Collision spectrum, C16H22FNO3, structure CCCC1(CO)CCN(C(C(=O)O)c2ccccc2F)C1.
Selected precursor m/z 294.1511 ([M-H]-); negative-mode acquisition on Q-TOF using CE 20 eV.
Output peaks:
# 30-100%
250.161
# 5-30%
202.124
# 0-5%
114.057,230.153
